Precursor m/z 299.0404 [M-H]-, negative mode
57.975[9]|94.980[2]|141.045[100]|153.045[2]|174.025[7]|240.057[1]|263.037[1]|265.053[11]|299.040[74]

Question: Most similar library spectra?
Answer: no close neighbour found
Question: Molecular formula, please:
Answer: C16H13ClN2S
Question: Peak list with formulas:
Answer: 57.975 CNS-
Question: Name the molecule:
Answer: 1-(4-chlorobenzyl)-1H-indole-3-carbothioamide
Question: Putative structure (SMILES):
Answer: NC(=S)c1cn(Cc2ccc(Cl)cc2)c2ccccc12
Question: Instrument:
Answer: Orbitrap ID-X
Question: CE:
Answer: merged NCE 20/30/45/60
